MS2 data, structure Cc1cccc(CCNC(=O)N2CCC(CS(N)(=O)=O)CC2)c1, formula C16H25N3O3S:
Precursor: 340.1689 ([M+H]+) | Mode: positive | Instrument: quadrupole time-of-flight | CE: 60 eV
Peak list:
77.0395:14[C6H5+] 79.0552:39[C6H7+] 80.0500:2[C5H6N+] 81.0710:26[C6H9+] 82.0660:28[C5H8N+] 84.0823:3[C5H10N+] 91.0553:37[C7H7+] 93.0705:4[C7H9+] 95.0499:6[C6H7O+] 96.0818:7[C6H10N+] 98.0974:100[C6H12N+] 103.0548:9[C8H7+] 104.0629:7[C8H8+] 106.0657:5[C7H8N+] 114.0922:3[C6H12NO+] 115.0551:7[C9H7+] 117.0707:27[C9H9+] 119.0863:34[C9H11+] 162.0586:3[C6H12NO2S+] 179.0855:5
CCS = 176.3
